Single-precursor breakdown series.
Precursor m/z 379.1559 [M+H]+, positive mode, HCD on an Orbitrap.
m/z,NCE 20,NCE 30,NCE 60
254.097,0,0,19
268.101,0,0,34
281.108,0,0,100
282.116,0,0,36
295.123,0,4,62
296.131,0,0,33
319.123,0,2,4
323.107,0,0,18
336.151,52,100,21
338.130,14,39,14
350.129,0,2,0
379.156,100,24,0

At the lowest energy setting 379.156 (C24H19N4O+) is the base peak; at the highest, 281.108 (C20H13N2+) is.
1. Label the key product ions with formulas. 338.130 C22H16N3O+, 336.151 C23H18N3+, 323.107 C21H13N3O+, 296.131 C21H16N2+, 295.123 C21H15N2+, 282.116 C20H14N2+, 281.108 C20H13N2+, 268.101 C19H12N2+
2. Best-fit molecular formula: C24H18N4O
3. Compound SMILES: c12ccccc1n(C)c1c2c2c(c3c4ccccc4n(CCC#N)c31)CNC2=O
